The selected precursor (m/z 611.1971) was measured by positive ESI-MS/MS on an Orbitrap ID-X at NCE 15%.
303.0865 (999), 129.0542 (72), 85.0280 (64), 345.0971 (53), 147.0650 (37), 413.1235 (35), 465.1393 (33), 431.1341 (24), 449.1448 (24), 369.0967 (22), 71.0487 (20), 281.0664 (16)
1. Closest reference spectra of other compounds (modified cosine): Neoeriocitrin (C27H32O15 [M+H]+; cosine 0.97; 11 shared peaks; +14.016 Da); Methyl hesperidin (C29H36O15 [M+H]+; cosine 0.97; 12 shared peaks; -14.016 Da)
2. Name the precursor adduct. [M+H]+
3. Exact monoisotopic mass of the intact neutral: 610.1898
4. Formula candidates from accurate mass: C28H34O15 (+0.1 ppm), C30H40Cl2F4S2 (+2.2 ppm), C16H38Cl2F2N8O8S (+3.2 ppm); 443 CHNOPSFCl formulas within 5 ppm
5. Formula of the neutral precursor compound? C28H34O15
6. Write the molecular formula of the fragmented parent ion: C28H35O15+
7. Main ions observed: 465.1393 C22H25O11+, 413.1235 C22H21O8+, 345.0971 C18H17O7+, 303.0865 C16H15O6+, 147.0650 C6H11O4+, 129.0542 C6H9O3+, 85.0280 C4H5O2+
8. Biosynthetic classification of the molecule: Shikimates and Phenylpropanoids > Flavonoids > Flavanones
9. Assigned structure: COc1ccc(C2CC(=O)c3c(O)cc(OC4OC(COC5OC(C)C(O)C(O)C5O)C(O)C(O)C4O)cc3O2)cc1O
10. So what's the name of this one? hesperidin
11. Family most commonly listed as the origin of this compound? Rutaceae
